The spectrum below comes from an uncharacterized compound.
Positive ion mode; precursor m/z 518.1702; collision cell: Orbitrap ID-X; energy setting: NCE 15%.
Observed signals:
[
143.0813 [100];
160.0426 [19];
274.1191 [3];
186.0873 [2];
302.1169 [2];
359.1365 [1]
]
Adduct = [M+H]+
Formula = C23H27N5O7S
Smiles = CCN1CCN(C(=O)NC(C(=O)NC2C(=O)N3C2SC(C)(C)C3C(=O)O)c2ccccc2)C(=O)C1=O
Name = piperacillin
